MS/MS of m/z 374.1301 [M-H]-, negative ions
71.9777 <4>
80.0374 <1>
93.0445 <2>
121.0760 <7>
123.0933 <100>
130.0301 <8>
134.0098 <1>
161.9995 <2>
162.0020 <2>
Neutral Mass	375.1365
Formula	C17H21N5O3S
Precursor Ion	C17H20N5O3S-
Rdbe	10
Smiles	COC(=O)c1cccc(NC(=O)CSc2nnnn2C2CCCCC2)c1
Instrument	Bruker timsTOF Pro 2
Collision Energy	60 eV
Ccs	186.6
